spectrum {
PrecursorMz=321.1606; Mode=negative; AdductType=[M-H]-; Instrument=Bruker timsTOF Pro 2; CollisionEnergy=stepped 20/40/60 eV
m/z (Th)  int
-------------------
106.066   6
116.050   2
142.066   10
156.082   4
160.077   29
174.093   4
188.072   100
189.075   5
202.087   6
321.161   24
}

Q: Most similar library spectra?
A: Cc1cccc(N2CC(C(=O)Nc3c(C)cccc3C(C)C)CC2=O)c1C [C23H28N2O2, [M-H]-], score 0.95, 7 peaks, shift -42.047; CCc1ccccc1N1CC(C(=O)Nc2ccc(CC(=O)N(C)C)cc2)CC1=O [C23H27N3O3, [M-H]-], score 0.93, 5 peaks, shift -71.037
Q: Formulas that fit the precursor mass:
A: C20H22N2O2 (-0.8 ppm), C15H25F3N2S (-3.7 ppm), C18H21F3N2 (+6.8 ppm); 27 CHNOPSFCl formulas within 10 ppm
Q: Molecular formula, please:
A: C20H22N2O2
Q: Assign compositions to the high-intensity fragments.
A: 202.087 C12H12NO2-, 188.072 C11H10NO2-, 174.093 C11H12NO-, 160.077 C10H10NO-, 156.082 C11H10N-, 142.066 C10H8N-, 106.066 C7H8N-
Q: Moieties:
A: amide; lactam; benzene ring
Q: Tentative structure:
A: c1cccc(C)c1NC(=O)C1CC(=O)N(c2cccc(C)c2C)C1
Q: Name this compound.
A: 1-(2,3-dimethylphenyl)-N-(2-methylphenyl)-5-oxopyrrolidine-3-carboxamide
